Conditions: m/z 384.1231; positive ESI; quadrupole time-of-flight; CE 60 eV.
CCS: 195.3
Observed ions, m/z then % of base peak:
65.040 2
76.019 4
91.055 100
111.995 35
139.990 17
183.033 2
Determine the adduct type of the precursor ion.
[M+H]+
Formula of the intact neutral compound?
C19H18ClN5O2
Structure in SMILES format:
O=C(c1cncc(Cl)c1)N1CCOCC1c1ncn(Cc2ccccc2)n1
